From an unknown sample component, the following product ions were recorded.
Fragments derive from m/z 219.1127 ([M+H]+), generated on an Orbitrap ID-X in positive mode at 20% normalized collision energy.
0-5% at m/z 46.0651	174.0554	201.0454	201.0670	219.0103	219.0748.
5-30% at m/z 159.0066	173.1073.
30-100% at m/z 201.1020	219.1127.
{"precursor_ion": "C12H15N2O2+", "fragments": "201.1020 C12H13N2O+, 173.1073 C11H13N2+", "formula": "C12H14N2O2", "groups": "carboxylic acid, benzene ring, imidazole", "smiles": "CC(C)(Cc1nc2ccccc2[nH]1)C(=O)O"}
